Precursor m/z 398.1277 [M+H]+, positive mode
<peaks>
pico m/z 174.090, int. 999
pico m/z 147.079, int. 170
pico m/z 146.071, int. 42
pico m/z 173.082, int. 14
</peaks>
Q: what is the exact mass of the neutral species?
397.1209
Top-ranked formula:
C19H19N5O3S
Write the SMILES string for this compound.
n1(C)cnnc1-c1ccc(NS(=O)(=O)c2ccc(N3CCCC3=O)cc2)cc1
Which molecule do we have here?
N-[4-(4-methyl-4H-1,2,4-triazol-3-yl)phenyl]-4-(2-oxopyrrolidin-1-yl)benzenesulfonamide
Instrument:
Orbitrap ID-X
Which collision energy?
NCE 60
